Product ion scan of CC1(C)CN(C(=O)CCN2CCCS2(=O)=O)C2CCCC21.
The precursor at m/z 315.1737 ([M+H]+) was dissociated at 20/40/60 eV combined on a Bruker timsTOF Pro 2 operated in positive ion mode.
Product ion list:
# m/z (Th)	RelativeIntensity	Ion
70.0654	0.02	C4H8N+
81.0702	0.06	C6H9+
109.1020	0.05	C8H13+
123.1175	0.04	C9H15+
134.0279	0.58	C4H8NO2S+
136.0246	0.03
140.1443	0.21	C9H18N+
176.0382	0.08	C6H10NO3S+
194.1545	0.16	C12H20NO+
205.0646	0.08
315.1743	1.00	C15H27N2O3S+
Ion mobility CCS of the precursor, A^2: 171.1
